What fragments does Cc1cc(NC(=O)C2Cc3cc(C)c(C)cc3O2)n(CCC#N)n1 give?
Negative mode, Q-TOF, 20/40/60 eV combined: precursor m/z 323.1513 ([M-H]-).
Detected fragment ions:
mz,intensity,formula
96.0561,42,C4H6N3-
122.0359,37,C5H4N3O-
136.0512,4,C6H6N3O-
145.0656,3,C10H9O-
147.0815,30,C10H11O-
270.1255,100,C15H16N3O2-
CCS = 193.4
